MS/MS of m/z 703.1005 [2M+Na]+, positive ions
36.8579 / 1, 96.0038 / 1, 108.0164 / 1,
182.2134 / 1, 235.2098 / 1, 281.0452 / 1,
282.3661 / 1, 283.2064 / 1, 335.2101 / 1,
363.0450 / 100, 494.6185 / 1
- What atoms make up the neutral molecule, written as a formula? C14H16N2O4S2
- SMILES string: CNS(=O)(=O)c1cc(C(=O)N(Cc2ccsc2)C2CC2)co1
- Identity: N-cyclopropyl-5-(methylsulfamoyl)-N-[(thiophen-3-yl)methyl]furan-3-carboxamide
- Which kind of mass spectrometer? Bruker timsTOF Pro 2
- Which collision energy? stepped 20/40/60 eV
- Collision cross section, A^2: 292.3
